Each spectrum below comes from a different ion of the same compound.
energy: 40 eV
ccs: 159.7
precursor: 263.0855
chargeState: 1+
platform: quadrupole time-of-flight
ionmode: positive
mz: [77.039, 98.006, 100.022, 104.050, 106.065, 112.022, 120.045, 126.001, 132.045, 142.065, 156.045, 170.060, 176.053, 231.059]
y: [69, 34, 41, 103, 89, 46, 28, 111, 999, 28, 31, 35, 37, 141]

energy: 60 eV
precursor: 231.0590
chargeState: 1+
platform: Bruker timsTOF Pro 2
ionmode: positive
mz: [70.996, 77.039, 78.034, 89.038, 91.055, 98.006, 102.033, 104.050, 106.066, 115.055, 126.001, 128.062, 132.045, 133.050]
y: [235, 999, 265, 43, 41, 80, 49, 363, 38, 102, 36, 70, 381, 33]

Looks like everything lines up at 262.0782 from 263.0855 as [M+H]+, 262.0779 from 231.0590 as [M+H-CH3OH]+ neutral.
Formula	C13H14N2O2S
Fragments	from the [M+H-CH3OH]+ precursor, 132.045 C8H6NO+; 104.050 C7H6N+; 102.033 C7H4N+; 98.006 C4H4NS+; 77.039 C6H5+
Name	N-[2-(methoxymethyl)phenyl]-4-methyl-1,3-thiazole-5-carboxamide
Smiles	c1cccc(NC(=O)c2scnc2C)c1COC
